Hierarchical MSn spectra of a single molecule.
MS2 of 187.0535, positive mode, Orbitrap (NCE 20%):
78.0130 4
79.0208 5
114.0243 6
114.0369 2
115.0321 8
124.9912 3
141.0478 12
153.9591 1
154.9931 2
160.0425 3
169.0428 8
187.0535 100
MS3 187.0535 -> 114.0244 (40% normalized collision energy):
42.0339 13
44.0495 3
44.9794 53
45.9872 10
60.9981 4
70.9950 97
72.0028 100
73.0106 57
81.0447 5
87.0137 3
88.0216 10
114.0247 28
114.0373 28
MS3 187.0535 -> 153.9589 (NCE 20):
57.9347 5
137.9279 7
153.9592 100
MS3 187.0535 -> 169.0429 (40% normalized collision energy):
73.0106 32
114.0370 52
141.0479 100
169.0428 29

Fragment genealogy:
C7H11N2O2S+ -(C3H5O2)-> C4H6N2S+
C7H11N2O2S+ -(H2O)-> C7H9N2OS+
1. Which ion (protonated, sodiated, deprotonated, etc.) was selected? [M+H]+
2. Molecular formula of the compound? C7H10N2O2S
3. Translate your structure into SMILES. Cc1csc(NC(C)C(=O)O)n1
4. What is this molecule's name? 2-[(4-methyl-1,3-thiazol-2-yl)amino]propanoic acid
